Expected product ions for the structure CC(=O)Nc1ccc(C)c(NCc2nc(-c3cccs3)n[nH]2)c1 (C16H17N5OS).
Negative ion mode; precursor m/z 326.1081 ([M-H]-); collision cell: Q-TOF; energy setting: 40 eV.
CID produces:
abundant [over 30%]: [121.077,163.020,163.087]
less abundant [5 to 30%]: [150.013,284.099]
low abundance [up to 5%]: [183.013,268.079]
